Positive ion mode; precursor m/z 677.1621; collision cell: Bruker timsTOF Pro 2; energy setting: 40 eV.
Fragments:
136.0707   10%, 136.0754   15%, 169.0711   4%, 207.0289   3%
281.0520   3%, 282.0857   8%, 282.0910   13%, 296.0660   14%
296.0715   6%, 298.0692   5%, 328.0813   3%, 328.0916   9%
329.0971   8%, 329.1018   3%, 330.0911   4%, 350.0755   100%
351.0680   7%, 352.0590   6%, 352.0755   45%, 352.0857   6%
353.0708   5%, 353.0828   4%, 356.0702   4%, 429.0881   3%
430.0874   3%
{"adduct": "[2M+Na]+", "neutral_mass": "327.0874", "fragments": "350.0755 C15H18ClNNaO5+; 296.0660 C12H16ClNNaO4+; 136.0754 C8H10NO+", "formula": "C15H18ClNO5", "rdbe": "7", "groups": "carboxylic acid; amide; methoxy; benzene ring; pyrrolidine; aryl chloride", "smiles": "COCC1(C(=O)O)CCCN1C(=O)COc1ccccc1Cl"}
